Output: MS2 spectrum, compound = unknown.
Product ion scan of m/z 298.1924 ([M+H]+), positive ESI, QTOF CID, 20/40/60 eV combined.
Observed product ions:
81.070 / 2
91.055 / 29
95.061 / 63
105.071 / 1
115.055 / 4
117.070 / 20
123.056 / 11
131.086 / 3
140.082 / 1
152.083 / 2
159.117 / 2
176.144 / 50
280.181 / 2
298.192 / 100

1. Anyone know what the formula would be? C18H23N3O
2. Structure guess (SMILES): Cc1cc(CC(=O)N2CCCC2CCc2ccccc2)n[nH]1
